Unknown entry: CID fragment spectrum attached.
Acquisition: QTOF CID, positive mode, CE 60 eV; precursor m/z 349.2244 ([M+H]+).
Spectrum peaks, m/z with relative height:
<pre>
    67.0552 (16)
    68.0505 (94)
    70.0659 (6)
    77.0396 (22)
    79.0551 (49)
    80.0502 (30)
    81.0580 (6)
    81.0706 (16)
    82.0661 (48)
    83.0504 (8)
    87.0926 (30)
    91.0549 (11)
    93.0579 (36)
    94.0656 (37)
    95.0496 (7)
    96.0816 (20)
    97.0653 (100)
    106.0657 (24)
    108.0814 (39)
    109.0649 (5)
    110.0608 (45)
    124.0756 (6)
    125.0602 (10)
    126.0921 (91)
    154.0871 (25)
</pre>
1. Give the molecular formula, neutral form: C18H28N4O3
2. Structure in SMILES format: Cc1noc(C)c1CN1CCN(C(=O)C23CCOCC2CNC3)CC1
